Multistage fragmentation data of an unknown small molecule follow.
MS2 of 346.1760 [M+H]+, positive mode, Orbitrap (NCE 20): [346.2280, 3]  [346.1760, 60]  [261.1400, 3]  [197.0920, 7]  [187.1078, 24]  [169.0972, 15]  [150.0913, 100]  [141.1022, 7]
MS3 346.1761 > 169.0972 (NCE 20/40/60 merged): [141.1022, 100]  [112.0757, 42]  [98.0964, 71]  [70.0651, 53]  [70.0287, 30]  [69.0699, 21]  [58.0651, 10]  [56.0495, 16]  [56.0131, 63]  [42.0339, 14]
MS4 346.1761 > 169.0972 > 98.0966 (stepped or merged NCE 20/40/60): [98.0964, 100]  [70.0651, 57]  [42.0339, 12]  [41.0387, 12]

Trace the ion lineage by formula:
C18H24N3O4+ -(C10H11NO2)-> C8H13N2O2+ -(C2HNO2)-> C6H12N+
Question: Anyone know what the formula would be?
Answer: C18H23N3O4
Question: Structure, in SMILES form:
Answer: CCC1(CC)NC(=O)N(CC(=O)N2CCc3ccc(O)cc3C2)C1=O
